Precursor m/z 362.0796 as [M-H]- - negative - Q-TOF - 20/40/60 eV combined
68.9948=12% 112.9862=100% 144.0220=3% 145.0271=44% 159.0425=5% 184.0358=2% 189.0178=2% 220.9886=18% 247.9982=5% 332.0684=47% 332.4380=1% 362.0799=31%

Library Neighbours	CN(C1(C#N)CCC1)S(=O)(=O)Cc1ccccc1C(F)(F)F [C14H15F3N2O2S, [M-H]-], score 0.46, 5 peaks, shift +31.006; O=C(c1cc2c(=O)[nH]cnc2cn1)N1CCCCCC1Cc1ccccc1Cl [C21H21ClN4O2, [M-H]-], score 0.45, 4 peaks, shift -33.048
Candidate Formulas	C14H16F3N3O3S (+1.2 ppm), C12H16ClF2N7S (+6.7 ppm), C24H13NO3 (-7.3 ppm), C12H18FN5O3S2 (+9.3 ppm); 114 CHNOPSFCl formulas within 10 ppm
Formula	C14H16F3N3O3S
Precursor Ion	C14H15F3N3O3S-
Fragments	332.0684 C13H13F3N3O2S-; 220.9886 C8H4F3O2S-; 145.0271 C7H4F3-
Neutral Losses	CH2O (formaldehyde) to 332.0684
Smiles	CCCn1c(CO)nnc1S(=O)(=O)Cc1ccccc1C(F)(F)F
Name	(4-propyl-5-{[2-(trifluoromethyl)phenyl]methanesulfonyl}-4H-1,2,4-triazol-3-yl)methanol
